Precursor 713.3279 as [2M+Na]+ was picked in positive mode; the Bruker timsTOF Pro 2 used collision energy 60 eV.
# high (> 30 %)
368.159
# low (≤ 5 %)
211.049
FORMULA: C18H23N3O4
PRECURSOR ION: C36H46N6NaO8+
FRAGMENTS: 368.159 C18H23N3NaO4+
SMILES: c1(C)ccn2c(=O)c(C(=O)N3CC(COC)OC(C)(C)C3)cnc2c1
